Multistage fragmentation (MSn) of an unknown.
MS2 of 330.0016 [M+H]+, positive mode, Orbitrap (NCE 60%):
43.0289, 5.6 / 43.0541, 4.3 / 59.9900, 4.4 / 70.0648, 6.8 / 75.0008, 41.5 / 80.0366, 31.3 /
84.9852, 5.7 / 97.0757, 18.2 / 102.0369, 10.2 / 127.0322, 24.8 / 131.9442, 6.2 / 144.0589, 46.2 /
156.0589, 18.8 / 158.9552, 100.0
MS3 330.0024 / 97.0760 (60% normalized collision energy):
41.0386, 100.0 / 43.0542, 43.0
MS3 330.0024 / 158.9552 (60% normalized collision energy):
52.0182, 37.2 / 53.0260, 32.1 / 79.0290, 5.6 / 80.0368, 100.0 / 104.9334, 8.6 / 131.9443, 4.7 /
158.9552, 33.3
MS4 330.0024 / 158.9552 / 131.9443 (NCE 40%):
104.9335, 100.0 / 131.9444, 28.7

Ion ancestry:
C10H13BrN5OS+, minus C6H9N3OS gives C4H4BrN2+, minus CHN gives C3H3BrN+
1. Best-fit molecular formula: C10H12BrN5OS
2. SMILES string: CC(C)c1nnc(NC(=O)Cn2cc(Br)cn2)s1
